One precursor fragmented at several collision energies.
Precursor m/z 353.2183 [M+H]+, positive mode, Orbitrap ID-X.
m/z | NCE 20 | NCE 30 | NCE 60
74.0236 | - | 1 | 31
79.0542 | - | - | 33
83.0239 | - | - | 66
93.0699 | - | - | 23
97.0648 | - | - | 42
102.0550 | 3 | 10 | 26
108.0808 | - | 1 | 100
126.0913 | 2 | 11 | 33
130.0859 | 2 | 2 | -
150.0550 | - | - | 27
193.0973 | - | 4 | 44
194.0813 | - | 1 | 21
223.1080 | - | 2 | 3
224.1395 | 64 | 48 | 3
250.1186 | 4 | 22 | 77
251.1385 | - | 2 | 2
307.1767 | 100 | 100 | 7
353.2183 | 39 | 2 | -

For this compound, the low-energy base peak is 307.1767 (C15H23N4O3+) and the high-energy base peak is 108.0808 (C7H10N+).
FRAGMENTS	307.1767 C15H23N4O3+, 250.1186 C12H16N3O3+, 224.1395 C11H18N3O2+, 194.0813 C10H12NO3+, 193.0973 C10H13N2O2+, 150.0550 C8H8NO2+, 126.0913 C7H12NO+, 108.0808 C7H10N+
FORMULA	C17H28N4O4
SMILES	CCOCCCNC(=O)N1CC(c2nc(C)no2)C2(CCOCC2)C1
